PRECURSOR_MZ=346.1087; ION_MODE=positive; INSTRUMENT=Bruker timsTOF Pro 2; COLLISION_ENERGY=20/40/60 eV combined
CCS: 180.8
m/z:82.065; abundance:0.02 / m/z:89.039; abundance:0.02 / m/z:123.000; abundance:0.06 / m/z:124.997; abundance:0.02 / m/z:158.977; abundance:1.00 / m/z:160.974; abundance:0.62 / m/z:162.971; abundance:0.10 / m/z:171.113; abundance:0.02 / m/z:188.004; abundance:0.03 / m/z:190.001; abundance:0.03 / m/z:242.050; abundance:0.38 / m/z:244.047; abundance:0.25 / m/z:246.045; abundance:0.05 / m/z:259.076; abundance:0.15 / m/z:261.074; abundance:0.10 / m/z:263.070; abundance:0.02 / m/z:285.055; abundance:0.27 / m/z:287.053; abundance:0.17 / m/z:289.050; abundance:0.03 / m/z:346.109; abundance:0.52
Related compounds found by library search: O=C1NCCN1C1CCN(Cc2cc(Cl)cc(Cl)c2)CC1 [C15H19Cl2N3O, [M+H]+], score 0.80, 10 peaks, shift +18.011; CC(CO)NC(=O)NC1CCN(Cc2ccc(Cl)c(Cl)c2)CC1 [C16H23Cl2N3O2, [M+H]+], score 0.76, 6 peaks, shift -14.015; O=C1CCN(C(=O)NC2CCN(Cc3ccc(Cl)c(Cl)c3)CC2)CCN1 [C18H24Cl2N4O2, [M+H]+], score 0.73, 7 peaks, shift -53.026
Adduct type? [M+H]+
Molecular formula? C15H21Cl2N3O2
Which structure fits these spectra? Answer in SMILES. O=C(NCCO)NC1CCN(Cc2cc(Cl)cc(Cl)c2)CC1
